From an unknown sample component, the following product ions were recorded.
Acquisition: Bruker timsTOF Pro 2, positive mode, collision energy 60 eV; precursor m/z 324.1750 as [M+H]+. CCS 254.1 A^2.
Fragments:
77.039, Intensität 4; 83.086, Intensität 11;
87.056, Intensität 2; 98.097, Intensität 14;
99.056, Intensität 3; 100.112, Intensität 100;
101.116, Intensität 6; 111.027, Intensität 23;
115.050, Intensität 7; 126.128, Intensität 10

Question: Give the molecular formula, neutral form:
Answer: C16H25N3O2S
Question: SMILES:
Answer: CC(NC(=O)NCCc1cccs1)C(=O)N1CCCCC1C
